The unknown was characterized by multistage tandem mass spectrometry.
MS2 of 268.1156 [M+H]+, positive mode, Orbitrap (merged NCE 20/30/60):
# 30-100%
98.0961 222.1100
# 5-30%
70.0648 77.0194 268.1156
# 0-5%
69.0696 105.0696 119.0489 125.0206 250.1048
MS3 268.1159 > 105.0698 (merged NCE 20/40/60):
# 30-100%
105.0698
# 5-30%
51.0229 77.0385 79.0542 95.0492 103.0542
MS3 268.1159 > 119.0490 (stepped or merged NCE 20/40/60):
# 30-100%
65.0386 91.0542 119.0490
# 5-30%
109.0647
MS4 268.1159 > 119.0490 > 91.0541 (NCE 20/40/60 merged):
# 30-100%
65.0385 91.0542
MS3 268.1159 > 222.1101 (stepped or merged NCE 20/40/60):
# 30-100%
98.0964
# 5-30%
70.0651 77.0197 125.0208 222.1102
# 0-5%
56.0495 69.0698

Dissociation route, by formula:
C11H17F3NO3+ -(C3H10F3NO2)-> C8H7O+ -(CO)-> C7H7+
C11H17F3NO3+ -(CH2O2)-> C10H15F3NO+
- Which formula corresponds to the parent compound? C11H16F3NO3
- Structure, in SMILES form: CC1(C(=O)O)CCCN(C(=O)CCC(F)(F)F)C1
- What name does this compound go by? 3-methyl-1-(4,4,4-trifluorobutanoyl)piperidine-3-carboxylic acid
